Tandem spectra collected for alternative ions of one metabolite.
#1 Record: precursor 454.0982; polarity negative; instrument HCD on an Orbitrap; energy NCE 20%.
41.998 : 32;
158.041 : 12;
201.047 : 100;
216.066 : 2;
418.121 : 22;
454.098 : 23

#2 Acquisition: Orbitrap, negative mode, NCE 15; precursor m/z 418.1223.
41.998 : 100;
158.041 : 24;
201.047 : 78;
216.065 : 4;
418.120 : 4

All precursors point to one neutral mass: 419.1288 from 454.0982 as [M+Cl]-, 419.1296 from 418.1223 as [M-H]-.
Formula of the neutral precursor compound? C20H19F2N3O5. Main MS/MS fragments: from the [M+Cl]- precursor, 418.121 C20H18F2N3O5-; 41.998 CNO-. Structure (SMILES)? O=C(Nc1ccc(OC(F)F)cc1)NC1CC(=O)N(c2ccc3c(c2)OCCO3)C1.
